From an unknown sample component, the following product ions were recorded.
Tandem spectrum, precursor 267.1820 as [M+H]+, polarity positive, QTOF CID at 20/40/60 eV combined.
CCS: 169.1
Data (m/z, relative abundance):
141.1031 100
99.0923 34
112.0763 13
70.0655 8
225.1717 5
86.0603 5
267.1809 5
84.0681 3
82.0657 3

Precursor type [M+H]+; M(neutral) = 267.1820 - 1.0073 = 266.1747 Da.
Mass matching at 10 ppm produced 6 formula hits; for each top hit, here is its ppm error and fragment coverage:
C13H22N4O2 +1.7 ppm, 100%
C10H23FN4O3 -2.6 ppm, 32%
C11H27N2O3P -4.5 ppm, 32%
The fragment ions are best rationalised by C13H22N4O2 (delta +1.7 ppm, RDBE 5).
So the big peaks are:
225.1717 C11H21N4O+, loss of ketene (C2H2O)
141.1031 C7H13N2O+, loss of C6H10N2O
112.0763 C6H10NO+, loss of C7H13N3O
99.0923 C5H11N2+, loss of C8H12N2O2
86.0603 C4H8NO+, loss of C9H15N3O
70.0655 C4H8N+, loss of C9H15N3O2
Matched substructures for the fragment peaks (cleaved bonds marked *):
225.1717 *N1CCN(Cc2nnc(C(C)(C)C)o2)CC1
141.1031 *CN1CCN(C(C)=O)CC1
112.0763 *CCN(CC*)C(C)=O
99.0923 *CN1CCN(*)CC1
Hence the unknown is CC(=O)N1CCN(Cc2nnc(C(C)(C)C)o2)CC1, corresponding to C13H22N4O2.
